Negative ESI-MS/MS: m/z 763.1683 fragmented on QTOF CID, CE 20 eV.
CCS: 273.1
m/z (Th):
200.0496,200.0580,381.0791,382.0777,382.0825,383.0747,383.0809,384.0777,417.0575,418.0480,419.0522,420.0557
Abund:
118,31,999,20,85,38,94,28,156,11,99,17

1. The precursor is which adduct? [2M-H]-
2. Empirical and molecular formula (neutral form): C16H19ClN4O3S
3. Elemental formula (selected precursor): C32H37Cl2N8O6S2-
4. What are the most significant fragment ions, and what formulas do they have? 381.0791 C16H18ClN4O3S-, 200.0496 C7H10N3O2S-
5. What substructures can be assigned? sulfonamide, urea, benzene ring, pyridine, aryl chloride
6. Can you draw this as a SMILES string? CC(NC(=O)Nc1ccc(S(=O)(=O)N(C)C)cn1)c1cccc(Cl)c1
